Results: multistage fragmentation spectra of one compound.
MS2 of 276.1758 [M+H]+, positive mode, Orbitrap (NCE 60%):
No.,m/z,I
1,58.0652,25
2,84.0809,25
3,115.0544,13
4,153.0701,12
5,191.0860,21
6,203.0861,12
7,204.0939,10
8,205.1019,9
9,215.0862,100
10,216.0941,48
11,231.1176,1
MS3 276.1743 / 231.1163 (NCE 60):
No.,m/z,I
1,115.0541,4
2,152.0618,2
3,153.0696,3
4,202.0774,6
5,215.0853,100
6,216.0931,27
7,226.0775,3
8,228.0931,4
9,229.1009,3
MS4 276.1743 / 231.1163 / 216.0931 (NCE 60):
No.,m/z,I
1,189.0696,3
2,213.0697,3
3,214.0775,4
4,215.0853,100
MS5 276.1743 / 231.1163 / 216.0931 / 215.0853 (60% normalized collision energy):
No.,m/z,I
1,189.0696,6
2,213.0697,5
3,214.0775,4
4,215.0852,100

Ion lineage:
C20H22N+, minus C2H7N gives C18H15+, minus CH3 gives C17H12+, minus H gives C17H11+
Determine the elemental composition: C20H21N
Any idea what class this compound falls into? Dibenzocycloheptenes
Translate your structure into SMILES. CN(C)CCC=C1c2ccccc2C=Cc2ccccc21
Best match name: cyclobenzaprine
